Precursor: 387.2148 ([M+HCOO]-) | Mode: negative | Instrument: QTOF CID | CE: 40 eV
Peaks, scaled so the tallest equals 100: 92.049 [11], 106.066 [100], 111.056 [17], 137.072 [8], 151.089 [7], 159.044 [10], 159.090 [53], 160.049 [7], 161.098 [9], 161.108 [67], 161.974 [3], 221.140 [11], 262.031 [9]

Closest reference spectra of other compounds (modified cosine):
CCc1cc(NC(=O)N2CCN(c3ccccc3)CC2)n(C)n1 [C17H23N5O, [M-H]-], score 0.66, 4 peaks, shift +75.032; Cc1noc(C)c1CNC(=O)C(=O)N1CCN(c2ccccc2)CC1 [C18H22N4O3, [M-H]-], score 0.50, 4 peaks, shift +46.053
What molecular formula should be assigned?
C18H26N6O
Major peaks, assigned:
221.140 C11H17N4O-, 161.108 C10H13N2-, 111.056 C5H7N2O-, 106.066 C7H8N-, 92.049 C6H6N-
Structure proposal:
CC(C(=O)N1CCN(c2ccccc2)CC1)n1nnnc1C(C)(C)C
